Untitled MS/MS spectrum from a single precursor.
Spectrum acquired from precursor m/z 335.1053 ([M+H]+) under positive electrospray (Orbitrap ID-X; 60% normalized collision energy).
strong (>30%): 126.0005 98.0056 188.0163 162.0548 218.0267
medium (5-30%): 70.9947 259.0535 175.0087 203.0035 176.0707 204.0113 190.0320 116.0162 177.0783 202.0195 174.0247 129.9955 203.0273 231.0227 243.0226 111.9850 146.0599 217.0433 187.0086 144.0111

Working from [M+H]+: M = 335.1053 - 1.0073 = 334.0980 Da.
At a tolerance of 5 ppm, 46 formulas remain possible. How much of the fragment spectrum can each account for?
C10H19N6O3PS +1.0 ppm, 87%
C16H18N2O4S -2.1 ppm, 100%
C9H15FN8O3S +2.5 ppm, 100%
Tied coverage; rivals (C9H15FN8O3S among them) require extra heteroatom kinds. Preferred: C16H18N2O4S, -2.1 ppm, RDBE 9.
Observed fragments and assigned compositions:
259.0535 C13H11N2O2S+, loss of C3H8O2
177.0783 C10H11NO2+, loss of C6H8NO2S
176.0707 C10H10NO2+, loss of C6H9NO2S
162.0548 C9H8NO2+, loss of C7H11NO2S
126.0005 C5H4NOS+, loss of C11H15NO3
116.0162 C4H6NOS+, loss of C12H13NO3
98.0056 C4H4NS+, loss of C12H15NO4
Possible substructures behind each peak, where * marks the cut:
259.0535 *c1ccc2c(c1)N(C(=O)c1scnc1*)CC(C)O2
177.0783 *N1CC(C)Oc2ccc(OC)cc21
176.0707 *N1CC(C)Oc2ccc(OC)cc21
126.0005 *c1scnc1COC
Verdict: c1nc(COC)c(C(=O)N2CC(C)Oc3ccc(OC)cc32)s1 (formula C16H18N2O4S).
